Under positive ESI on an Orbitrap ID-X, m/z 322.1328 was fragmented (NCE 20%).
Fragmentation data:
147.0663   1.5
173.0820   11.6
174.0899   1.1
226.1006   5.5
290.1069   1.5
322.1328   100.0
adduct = [M+H]+
candidate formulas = C14H19N5O2S (-1.3 ppm), C13H23NO6S (+2.8 ppm), C7H22ClFN7O2P (+3.1 ppm), C16H20ClN3O2 (+3.5 ppm); 22 CHNOPSFCl formulas within 5 ppm
formula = C14H19N5O2S
precursor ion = C14H20N5O2S+
fragments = 173.0820 C9H9N4+
